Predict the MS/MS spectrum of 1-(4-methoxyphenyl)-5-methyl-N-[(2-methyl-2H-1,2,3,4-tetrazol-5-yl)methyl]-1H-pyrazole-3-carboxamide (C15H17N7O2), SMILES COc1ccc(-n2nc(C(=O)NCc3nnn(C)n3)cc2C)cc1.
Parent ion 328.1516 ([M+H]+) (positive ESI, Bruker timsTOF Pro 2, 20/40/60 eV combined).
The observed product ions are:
- major (above 30% of base peak): 215.0824 [C12H11N2O2+]
- moderate (5-30%): 146.0611	172.0639	184.0639	187.0876 [C11H11N2O+]	200.0608 [C11H8N2O2+]	240.0774	257.1404	328.1524 [C15H18N7O2+]
- minor (below 5%): 119.0501	132.0451	226.0985 [C13H12N3O+]
